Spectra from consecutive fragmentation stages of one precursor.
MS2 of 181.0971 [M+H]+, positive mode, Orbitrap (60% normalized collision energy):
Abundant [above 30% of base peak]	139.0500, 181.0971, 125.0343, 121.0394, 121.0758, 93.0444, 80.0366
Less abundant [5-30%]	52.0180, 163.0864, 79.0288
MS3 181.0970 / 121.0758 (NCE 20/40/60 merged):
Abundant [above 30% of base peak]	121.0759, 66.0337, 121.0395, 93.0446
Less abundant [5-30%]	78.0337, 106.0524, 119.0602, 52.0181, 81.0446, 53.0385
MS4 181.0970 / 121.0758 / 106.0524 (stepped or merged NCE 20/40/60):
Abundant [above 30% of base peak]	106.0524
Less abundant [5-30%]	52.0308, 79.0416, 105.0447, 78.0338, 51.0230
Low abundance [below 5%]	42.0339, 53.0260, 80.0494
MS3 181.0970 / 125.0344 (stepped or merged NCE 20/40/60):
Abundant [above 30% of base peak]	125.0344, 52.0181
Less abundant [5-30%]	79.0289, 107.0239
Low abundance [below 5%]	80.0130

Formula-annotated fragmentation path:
C9H13N2O2+, minus C2H4O2 gives C7H9N2+, minus CH3 gives C6H6N2+
C9H13N2O2+, minus C4H8 gives C5H5N2O2+
- Provide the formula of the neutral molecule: C9H12N2O2
- Resolved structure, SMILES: CC1CCc2nc(C(=O)O)cn2C1
